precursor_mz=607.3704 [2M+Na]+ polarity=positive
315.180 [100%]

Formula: C15H24N4O2
Fragments: 315.180 C15H24N4NaO2+
Instrument: Bruker timsTOF Pro 2
Collision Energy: 40 eV
Ccs: 233.7
